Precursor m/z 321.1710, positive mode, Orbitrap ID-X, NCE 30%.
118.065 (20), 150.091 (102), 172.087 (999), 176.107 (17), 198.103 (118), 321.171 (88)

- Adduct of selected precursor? [M+H]+
- What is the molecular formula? C19H20N4O
- Assign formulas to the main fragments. 198.103 C12H12N3+; 172.087 C10H10N3+; 150.091 C9H12NO+
- Product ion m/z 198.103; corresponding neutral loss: C7H9NO
- Structure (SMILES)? COc1ccccc1N1CCN(c2cnc3ccccc3n2)CC1
